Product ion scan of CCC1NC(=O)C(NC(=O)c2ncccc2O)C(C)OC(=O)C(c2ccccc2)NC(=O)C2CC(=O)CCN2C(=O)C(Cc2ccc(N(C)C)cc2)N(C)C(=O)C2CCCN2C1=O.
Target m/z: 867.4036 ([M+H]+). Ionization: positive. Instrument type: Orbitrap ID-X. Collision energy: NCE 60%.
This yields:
Peak,m/z,relative abundance,assignment
1,70.0650,13,C4H8N+
2,91.0540,9,C7H7+
3,98.0599,6,
4,106.0650,14,
5,112.0391,7,
6,118.0650,9,C8H8N+
7,119.0728,4,C8H9N+
8,126.0548,3,
9,133.0885,3,C9H11N+
10,134.0962,100,C9H12N+
11,140.0341,11,
12,148.1120,5,
13,149.0709,3,
14,177.0659,71,
15,195.0764,5,
16,205.0609,41,
